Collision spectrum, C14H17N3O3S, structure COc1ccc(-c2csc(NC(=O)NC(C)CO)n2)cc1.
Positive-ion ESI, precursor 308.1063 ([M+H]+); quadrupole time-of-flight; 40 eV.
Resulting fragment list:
> 30 %:
207.0592 192.0356 150.0140
5–30 %:
165.0364 233.0387 180.0482 164.0399 218.0153 121.0653
≤ 5 %:
133.0527 190.0232 149.0298
Ion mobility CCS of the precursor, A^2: 173.5
